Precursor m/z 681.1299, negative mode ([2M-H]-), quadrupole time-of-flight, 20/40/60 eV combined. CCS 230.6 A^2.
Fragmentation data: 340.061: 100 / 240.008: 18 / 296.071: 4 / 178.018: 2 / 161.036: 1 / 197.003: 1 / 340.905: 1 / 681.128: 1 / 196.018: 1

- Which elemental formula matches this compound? C13H15N3O6S
- Suggested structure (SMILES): O=C(O)CC(C)CNS(=O)(=O)c1ccc2[nH]c(=O)[nH]c(=O)c2c1
